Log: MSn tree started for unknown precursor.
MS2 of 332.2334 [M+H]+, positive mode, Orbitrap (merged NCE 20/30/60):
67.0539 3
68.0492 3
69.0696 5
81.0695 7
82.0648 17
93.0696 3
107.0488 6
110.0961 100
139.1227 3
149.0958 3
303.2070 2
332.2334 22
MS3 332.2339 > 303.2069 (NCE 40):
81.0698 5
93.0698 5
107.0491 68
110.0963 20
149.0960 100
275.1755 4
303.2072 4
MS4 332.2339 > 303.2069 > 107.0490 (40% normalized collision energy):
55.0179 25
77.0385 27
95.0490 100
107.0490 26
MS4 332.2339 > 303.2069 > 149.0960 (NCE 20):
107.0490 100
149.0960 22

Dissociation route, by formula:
C19H30N3O2+ -(CH3N)-> C18H27N2O2+ -(C11H20N2O)-> C7H7O+
C19H30N3O2+ -(CH3N)-> C18H27N2O2+ -(C8H14N2O)-> C10H13O+
1. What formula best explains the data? C19H29N3O2
2. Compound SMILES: CC(C)Oc1cccc(CNC(=O)CNC2CCNC23CCC3)c1
